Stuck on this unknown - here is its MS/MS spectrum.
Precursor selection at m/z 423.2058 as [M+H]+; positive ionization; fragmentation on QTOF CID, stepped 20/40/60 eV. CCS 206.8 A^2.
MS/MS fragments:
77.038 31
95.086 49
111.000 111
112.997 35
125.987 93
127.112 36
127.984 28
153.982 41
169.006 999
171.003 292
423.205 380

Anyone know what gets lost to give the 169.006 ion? C14H26N2O2
Molecular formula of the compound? C22H31ClN2O4
What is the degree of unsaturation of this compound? 8
What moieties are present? amide; methoxy; benzene ring; piperidine; aryl chloride
Library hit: 1-(5-chloro-2-methoxybenzoyl)-N-(3-methoxy-2,2,4-trimethylcyclobutyl)piperidine-4-carboxamide
2D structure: COc1ccc(Cl)cc1C(=O)N1CCC(C(=O)NC2C(C)C(OC)C2(C)C)CC1
